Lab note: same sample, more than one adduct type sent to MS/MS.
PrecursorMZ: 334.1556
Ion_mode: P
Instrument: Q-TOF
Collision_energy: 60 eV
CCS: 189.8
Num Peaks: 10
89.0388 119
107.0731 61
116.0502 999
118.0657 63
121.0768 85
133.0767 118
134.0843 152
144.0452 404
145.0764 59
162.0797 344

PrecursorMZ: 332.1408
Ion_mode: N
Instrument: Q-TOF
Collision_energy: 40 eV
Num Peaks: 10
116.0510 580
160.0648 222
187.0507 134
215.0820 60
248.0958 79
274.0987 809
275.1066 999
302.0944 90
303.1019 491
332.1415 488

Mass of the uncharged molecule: 333.1483 from 334.1556 as [M+H]+, 333.1481 from 332.1408 as [M-H]-.
Formula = C20H19N3O2
Fragments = from the [M-H]- precursor, 303.1019 C18H13N3O2-, 274.0987 C17H12N3O-, 187.0507 C10H7N2O2-, 160.0648 C9H8N2O-, 116.0510 C8H6N-
Smiles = CCN1C(=O)CCc2cc(NC(=O)c3cccc4cc[nH]c34)ccc21
